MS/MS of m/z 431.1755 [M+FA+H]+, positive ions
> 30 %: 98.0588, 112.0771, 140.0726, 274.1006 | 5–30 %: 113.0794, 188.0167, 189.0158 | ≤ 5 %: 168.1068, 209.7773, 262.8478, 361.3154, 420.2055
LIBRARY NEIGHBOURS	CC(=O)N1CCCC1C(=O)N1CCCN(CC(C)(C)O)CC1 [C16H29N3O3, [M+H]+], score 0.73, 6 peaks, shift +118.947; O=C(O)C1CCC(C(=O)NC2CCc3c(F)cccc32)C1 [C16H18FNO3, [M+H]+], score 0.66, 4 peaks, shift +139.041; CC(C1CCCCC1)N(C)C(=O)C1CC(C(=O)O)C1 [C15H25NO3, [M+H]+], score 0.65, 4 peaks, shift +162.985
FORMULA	C20H24N4O2S
PRECURSOR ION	C21H27N4O4S+
NAME	1-(1-methylpyrrolidine-2-carbonyl)-4-(5-phenyl-1,3-thiazole-4-carbonyl)piperazine
SMILES	CN1CCCC1C(=O)N1CCN(C(=O)c2ncsc2-c2ccccc2)CC1
INSTRUMENT	Bruker timsTOF Pro 2
COLLISION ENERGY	40 eV
CCS	193.8
